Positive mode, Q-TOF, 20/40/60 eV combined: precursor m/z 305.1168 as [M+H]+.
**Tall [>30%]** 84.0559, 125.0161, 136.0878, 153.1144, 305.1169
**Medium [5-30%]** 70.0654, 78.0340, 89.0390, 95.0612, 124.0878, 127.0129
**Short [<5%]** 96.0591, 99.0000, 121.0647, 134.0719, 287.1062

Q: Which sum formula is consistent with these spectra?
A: C15H17ClN4O
Q: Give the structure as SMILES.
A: Cc1nc(C2CCCN2C(=O)Cc2ccc(Cl)cc2)n[nH]1
